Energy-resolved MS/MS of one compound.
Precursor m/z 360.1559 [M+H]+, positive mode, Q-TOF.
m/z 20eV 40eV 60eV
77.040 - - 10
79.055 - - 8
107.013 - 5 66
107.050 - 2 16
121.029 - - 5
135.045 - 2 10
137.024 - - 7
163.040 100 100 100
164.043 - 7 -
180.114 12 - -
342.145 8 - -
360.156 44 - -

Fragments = 180.114 C9H14N3O+, 163.040 C9H7O3+, 135.045 C8H7O2+, 107.050 C7H7O+, 107.013 C6H3O2+, 77.040 C6H5+
Formula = C18H21N3O5
Smiles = Cc1noc(CC2(O)CCCN(C(=O)c3cccc4c3OCCO4)C2)n1
